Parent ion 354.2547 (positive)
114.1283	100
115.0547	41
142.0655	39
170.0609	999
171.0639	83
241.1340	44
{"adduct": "[M+H]+", "neutral_mass": "353.2467", "formula": "C22H31N3O", "fragments": "241.1340 C15H17N2O+; 170.0609 C11H8NO+; 114.1283 C7H16N+", "smiles": "CCC1CCCN(C(C)(C)CNC(=O)c2ccc(C3(C#N)CC3)cc2)C1", "name": "4-(1-cyanocyclopropyl)-N-[2-(3-ethylpiperidin-1-yl)-2-methylpropyl]benzamide", "instrument": "Bruker timsTOF Pro 2", "collision_energy": "40 eV", "ccs": "200.5"}
